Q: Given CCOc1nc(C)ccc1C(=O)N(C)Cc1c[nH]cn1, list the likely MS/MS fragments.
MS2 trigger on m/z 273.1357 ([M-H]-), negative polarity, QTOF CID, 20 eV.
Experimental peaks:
108.0452, 6 [C6H6NO-]; 136.0760, 7 [C8H10NO-]; 165.0668, 100 [C8H9N2O2-]; 193.0976, 25 [C10H13N2O2-]; 227.0969, 3
